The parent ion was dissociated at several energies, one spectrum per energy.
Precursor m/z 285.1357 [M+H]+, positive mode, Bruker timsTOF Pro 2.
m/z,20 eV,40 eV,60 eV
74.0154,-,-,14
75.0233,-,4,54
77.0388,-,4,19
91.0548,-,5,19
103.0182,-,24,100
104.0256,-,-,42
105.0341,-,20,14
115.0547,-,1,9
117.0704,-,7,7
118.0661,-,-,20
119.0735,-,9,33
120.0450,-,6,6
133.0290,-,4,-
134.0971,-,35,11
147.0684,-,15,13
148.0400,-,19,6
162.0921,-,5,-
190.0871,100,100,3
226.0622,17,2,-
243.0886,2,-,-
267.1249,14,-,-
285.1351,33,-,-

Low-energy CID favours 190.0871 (C11H12NO2+), whereas high-energy CID favours 103.0182 (C7H3O+).
fragments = 267.1249 C15H15N4O+; 226.0622 C12H8N3O2+; 190.0871 C11H12NO2+; 148.0400 C8H6NO2+; 134.0971 C9H12N+; 119.0735 C8H9N+; 118.0661 C8H8N+; 105.0341 C7H5O+
formula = C15H16N4O2
smiles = CC(C)NC(=O)c1ccc(C(=O)Nc2cnccn2)cc1
